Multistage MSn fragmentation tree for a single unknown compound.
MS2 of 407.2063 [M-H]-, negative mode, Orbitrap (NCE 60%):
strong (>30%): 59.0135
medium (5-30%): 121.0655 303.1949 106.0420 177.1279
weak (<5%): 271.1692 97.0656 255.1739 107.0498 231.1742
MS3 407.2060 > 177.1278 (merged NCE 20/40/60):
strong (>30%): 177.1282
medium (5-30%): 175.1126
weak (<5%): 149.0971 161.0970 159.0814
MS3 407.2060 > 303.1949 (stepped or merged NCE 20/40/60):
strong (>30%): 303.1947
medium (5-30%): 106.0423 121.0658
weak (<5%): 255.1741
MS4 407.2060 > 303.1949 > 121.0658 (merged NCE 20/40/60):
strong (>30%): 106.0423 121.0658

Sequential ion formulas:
C22H31O7- -(C10H14O6)-> C12H17O-
C22H31O7- -(C3H4O4)-> C19H27O3- -(C11H18O2)-> C8H9O-
Question: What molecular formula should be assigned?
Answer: C22H32O7
Question: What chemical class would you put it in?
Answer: Organoheterocyclic compounds / Naphthofurans
Question: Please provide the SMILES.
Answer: CC(=O)OC1C(O)C2C(C)C3=CC(=O)OC3(O)CC2C2(C)CCCC(C)(CO)C12
